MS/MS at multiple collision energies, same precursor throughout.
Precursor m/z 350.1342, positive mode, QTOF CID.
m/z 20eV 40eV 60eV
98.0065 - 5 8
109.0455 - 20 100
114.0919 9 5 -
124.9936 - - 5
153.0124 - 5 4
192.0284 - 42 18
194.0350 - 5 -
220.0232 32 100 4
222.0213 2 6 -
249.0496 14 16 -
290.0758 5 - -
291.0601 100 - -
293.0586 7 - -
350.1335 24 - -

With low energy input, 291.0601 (C14H12FN2O2S+) is the prominent product ion; with high energy input, 109.0455 (C7H6F+) is.
Q: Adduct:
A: [M+H]+
Q: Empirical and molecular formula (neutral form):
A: C17H20FN3O2S
Q: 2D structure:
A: CC(C)NC(=O)CCNC(=O)c1cnc(Cc2ccc(F)cc2)s1
